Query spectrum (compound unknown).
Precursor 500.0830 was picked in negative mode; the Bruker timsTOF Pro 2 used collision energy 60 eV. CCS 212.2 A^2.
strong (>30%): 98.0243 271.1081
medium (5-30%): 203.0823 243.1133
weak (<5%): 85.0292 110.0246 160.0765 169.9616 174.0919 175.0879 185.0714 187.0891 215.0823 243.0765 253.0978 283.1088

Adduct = [M+HCOO]-
Neutral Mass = 455.0845
Formula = C22H22BrN3O3
Rdbe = 13
Groups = amide; lactam; benzene ring; aryl bromide
Smiles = O=C(NCc1cccc(NC(=O)C2CC2)c1)C1CC(=O)N(c2ccc(Br)cc2)C1
Name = 1-(4-bromophenyl)-N-[(3-cyclopropaneamidophenyl)methyl]-5-oxopyrrolidine-3-carboxamide
